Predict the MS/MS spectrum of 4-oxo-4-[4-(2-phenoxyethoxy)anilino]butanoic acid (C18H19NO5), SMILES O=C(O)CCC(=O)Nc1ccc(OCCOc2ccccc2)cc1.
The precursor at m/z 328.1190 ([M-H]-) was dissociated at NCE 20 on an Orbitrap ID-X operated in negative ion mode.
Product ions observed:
# s (30-100%)
328.1190 [C18H18NO5-]; 99.0087 [C4H3O3-]
# m (5-30%)
310.1084 [C18H16NO4-]; 284.1292 [C17H18NO3-]; 163.0638 [C9H9NO2-]
# w (0-5%)
207.0536 [C10H9NO4-]; 107.0377 [C6H5NO-]; 93.0345 [C6H5O-]
